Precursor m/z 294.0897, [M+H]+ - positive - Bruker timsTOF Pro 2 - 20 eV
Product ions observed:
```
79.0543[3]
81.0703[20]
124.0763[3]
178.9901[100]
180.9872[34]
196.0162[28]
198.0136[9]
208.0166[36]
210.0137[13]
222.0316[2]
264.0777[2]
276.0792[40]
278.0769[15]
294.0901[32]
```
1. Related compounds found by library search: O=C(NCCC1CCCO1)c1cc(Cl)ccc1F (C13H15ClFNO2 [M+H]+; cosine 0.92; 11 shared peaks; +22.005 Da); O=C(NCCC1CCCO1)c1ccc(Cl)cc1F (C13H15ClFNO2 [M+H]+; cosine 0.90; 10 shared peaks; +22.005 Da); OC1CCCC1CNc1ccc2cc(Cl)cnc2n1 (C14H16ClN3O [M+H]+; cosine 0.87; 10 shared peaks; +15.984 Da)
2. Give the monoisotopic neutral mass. 293.0819
3. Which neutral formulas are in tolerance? C7H18Cl2FN5O2 (+0.9 ppm), C11H17FNO5P (-1.4 ppm), C15H16ClNO3 (+1.9 ppm), C10H13F6NO2 (-9.0 ppm); 42 CHNOPSFCl formulas within 10 ppm
4. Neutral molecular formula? C15H16ClNO3
5. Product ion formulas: 276.0792 C15H15ClNO2+; 208.0166 C10H7ClNO2+; 178.9901 C9H4ClO2+
6. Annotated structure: O=C(NCC(CO)C1CC1)c1oc2ccccc2c1Cl
